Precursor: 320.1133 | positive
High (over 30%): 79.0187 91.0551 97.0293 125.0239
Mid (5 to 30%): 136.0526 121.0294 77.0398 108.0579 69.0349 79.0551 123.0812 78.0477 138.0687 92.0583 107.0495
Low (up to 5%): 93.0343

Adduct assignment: [M+H]+
Monoisotopic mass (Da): 319.1056
Candidate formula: C16H17NO6
Write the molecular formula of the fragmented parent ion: C16H18NO6+
Note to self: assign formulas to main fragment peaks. 97.0293 C5H5O2+; 91.0551 C7H7+; 79.0187 C5H3O+
Motif-indicating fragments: 77.0398 = phenyl
Give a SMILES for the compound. COc1cc(C(=O)NCc2ccc(C(=O)O)o2)cc(OC)c1C
Which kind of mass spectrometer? Bruker timsTOF Pro 2
Collision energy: 60 eV
Collision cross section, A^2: 177.7
